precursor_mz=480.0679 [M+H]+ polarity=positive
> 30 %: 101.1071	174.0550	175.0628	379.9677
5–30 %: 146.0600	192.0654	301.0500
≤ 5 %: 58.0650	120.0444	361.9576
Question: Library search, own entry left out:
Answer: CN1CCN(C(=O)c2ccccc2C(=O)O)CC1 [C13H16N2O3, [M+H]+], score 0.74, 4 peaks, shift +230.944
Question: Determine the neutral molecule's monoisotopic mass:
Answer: 479.0611
Question: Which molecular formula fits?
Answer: C21H23BrClN3O3
Question: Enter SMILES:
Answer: c1c(Cl)ccc(OC(C)C(=O)Nc2ccccc2C(=O)N2CCN(C)CC2)c1Br
Question: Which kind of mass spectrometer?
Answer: Orbitrap ID-X
Question: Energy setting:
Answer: NCE 30
